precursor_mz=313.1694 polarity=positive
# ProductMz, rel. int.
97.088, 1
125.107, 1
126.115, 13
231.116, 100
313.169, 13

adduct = [M+H]+
neutral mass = 312.1620
candidate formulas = C14H24N4O2S (+0.4 ppm), C15H30Cl2O2 (-0.5 ppm), C14H21F5N2 (-1.2 ppm), C12H29N2O3PS (-4.9 ppm); 14 CHNOPSFCl formulas within 5 ppm
formula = C14H24N4O2S
smiles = Cc1cnn(CCN2CCCN(S(=O)(=O)C3CC3)CC2)c1
name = 1-(cyclopropanesulfonyl)-4-[2-(4-methyl-1H-pyrazol-1-yl)ethyl]-1,4-diazepane
instrument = Orbitrap ID-X
collision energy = NCE 30%
